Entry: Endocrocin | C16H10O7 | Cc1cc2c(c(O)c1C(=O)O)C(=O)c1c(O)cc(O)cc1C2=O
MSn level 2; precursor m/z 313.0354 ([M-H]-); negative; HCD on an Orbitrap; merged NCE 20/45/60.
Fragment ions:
s [> 30 %] at m/z 225.055 [C14H9O3-]; 269.044 [C15H9O5-]; 313.033 [C16H9O7-].
m [5–30 %] at m/z 181.065; 182.037; 185.060; 197.060 [C13H9O2-]; 210.031 [C13H6O3-]; 213.055 [C13H9O3-]; 224.047 [C14H8O3-]; 241.050 [C14H9O4-].
w [≤ 5 %] at m/z 153.071; 169.066; 171.045; 180.058; 195.044 [C13H7O2-]; 196.052 [C13H8O2-]; 227.034 [C13H7O4-]; 240.042 [C14H8O4-].
